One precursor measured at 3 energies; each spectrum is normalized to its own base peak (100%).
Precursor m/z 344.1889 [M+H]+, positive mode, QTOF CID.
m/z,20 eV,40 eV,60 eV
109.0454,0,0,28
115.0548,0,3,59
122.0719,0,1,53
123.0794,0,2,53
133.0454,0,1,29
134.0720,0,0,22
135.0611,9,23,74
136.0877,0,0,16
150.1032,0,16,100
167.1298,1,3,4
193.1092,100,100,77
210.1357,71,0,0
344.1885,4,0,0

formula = C18H22FN5O
smiles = Cn1cnnc1C1CCN(C(=O)NC2CCc3c(F)cccc32)CC1
